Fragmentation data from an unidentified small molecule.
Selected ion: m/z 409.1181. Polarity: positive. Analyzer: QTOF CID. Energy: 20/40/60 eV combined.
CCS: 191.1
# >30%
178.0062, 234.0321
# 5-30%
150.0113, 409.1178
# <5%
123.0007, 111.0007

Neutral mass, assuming [M+H]+: 409.1181 - 1.0073 = 408.1108 Da.
208 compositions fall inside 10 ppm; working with C20H17ClN6O2 (+1.6 ppm; RDBE 15).
Major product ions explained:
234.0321 C12H9ClNO2+, loss of C8H9N5
178.0062 C9H5ClNO+, loss of C11H13N5O
150.0113 C8H5ClN+, loss of C12H13N5O2
Matched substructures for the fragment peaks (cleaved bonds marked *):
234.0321 *C(=O)c1c(-c2ccccc2Cl)noc1CC
178.0062 *c1onc(-c2ccccc2Cl)c1*
The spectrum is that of 3-(2-chlorophenyl)-5-ethyl-N-[(1-phenyl-1H-1,2,3,4-tetrazol-5-yl)methyl]-1,2-oxazole-4-carboxamide, C20H17ClN6O2, SMILES CCc1onc(-c2ccccc2Cl)c1C(=O)NCc1nnnn1-c1ccccc1.
